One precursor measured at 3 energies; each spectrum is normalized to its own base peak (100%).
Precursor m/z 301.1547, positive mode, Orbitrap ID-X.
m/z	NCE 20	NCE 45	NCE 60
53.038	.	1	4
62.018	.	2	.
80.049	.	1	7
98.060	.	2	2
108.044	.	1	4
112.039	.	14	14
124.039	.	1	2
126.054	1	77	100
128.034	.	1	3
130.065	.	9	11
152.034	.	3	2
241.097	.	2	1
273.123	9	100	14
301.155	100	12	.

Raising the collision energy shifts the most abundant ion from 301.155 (C17H21N2O3+) to 126.054 (C6H8NO2+).
- How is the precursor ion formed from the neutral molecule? [M+H]+
- Which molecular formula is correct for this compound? C17H20N2O3
- Structure, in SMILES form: CCOc1cn(C)c(C(=O)Nc2ccccc2CC)cc1=O
